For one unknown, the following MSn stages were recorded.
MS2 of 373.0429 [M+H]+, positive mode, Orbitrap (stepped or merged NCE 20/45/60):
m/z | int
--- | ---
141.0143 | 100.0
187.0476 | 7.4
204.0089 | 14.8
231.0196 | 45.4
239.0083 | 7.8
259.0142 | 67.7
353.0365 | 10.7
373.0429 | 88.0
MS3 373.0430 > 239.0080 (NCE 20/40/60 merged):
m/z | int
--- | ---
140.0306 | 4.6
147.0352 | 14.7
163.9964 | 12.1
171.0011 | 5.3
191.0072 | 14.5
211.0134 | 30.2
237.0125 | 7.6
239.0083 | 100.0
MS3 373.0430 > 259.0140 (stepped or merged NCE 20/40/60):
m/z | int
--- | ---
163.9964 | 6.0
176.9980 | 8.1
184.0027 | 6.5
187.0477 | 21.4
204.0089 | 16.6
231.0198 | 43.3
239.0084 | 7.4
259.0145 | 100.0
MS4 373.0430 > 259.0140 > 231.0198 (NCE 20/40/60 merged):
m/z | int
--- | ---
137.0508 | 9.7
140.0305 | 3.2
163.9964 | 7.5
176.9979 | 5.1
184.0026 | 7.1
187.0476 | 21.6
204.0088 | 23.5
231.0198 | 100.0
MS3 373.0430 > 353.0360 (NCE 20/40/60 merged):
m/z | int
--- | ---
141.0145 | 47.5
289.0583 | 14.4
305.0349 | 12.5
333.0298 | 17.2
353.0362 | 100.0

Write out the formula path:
C16H10F5N2OS+ -(C6H5F3)-> C10H5F2N2OS+
C16H10F5N2OS+ -(C3H5F3O)-> C13H5F2N2S+
C16H10F5N2OS+ -(FH)-> C16H9F4N2OS+
Q: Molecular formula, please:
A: C16H9F5N2OS
Q: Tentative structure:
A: Cc1cc(C(F)(F)F)nc2sc(C(=O)c3ccc(F)cc3F)c(N)c12
